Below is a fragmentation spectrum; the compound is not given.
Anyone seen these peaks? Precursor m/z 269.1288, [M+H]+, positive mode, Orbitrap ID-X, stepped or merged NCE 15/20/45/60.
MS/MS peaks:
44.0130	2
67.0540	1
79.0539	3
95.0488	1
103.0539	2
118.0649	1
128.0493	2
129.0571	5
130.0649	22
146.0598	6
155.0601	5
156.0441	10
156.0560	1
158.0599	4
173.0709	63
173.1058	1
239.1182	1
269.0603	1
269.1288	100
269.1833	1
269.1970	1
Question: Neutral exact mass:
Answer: 268.1212
Question: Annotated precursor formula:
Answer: C16H17N2O2+
Question: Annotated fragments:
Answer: 173.0709 C10H9N2O+, 156.0441 C10H6NO+, 155.0601 C10H7N2+, 130.0649 C9H8N+, 129.0571 C9H7N+
Question: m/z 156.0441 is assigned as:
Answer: C10H6NO+
Question: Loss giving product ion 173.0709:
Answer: C6H8O
Question: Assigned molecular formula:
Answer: C16H16N2O2
Question: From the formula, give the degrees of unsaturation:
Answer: 10
Question: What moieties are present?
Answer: amide; alcohol; benzene ring; pyridine
Question: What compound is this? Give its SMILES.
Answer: O=C(NC1C=CC(CO)C1)c1cccc2cnccc12
